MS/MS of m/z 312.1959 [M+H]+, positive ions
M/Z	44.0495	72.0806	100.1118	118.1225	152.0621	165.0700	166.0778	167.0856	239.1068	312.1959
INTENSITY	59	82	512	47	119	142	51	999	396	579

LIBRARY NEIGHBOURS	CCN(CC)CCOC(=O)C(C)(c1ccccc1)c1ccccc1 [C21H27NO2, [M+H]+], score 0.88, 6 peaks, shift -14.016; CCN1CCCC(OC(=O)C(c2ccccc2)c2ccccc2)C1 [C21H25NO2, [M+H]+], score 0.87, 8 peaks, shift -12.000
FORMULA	C20H25NO2
NEUTRAL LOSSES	C4H11N (diethylamine) to 239.1068
CLASS	Diphenylmethanes
SMILES	CCN(CC)CCOC(=O)C(c1ccccc1)c1ccccc1
NAME	adiphenine
INSTRUMENT	Orbitrap ID-X
COLLISION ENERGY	stepped or merged NCE 20/30/60
